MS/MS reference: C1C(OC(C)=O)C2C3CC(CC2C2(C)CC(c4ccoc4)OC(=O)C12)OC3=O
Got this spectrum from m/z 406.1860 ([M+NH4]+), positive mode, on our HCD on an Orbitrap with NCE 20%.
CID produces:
mz,intensity,formula
145.1014,36,C11H13+
147.1162,40,C11H15+
189.0898,36,
235.0958,35,C13H15O4+
275.1279,153,C16H19O4+
283.1329,84,C18H19O3+
311.1277,132,C19H19O4+
329.1381,999,C19H21O5+
347.1487,922,C19H23O6+
